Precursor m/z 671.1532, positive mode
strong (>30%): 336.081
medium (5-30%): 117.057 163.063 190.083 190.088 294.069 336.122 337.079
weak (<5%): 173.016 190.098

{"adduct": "[2M+H]+", "neutral_mass": "335.0724", "formula": "C17H15ClFNO3", "smiles": "O=C1CCc2ccc(OCCOc3ccc(F)cc3Cl)cc2N1", "instrument": "Bruker timsTOF Pro 2", "collision_energy": "60 eV", "ccs": "238.4"}
